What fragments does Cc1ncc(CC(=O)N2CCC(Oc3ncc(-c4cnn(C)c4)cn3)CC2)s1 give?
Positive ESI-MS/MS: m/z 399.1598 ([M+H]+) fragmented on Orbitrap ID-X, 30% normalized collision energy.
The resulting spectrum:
	223.090 ... 1.000
	177.077 ... 0.504
	84.080 ... 0.375
	140.016 ... 0.236
	153.048 ... 0.181
	181.043 ... 0.098
	182.063 ... 0.039
	169.043 ... 0.033
	82.065 ... 0.027
